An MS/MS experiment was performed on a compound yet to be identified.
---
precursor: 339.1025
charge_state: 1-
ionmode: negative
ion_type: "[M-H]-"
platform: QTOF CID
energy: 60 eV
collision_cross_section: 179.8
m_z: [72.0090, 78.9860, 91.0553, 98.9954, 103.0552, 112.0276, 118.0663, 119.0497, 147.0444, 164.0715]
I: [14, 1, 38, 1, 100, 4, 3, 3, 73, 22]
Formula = C15H20N2O5S
Smiles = CN(C(=O)NC(Cc1ccccc1)C(=O)O)C1CCS(=O)(=O)C1
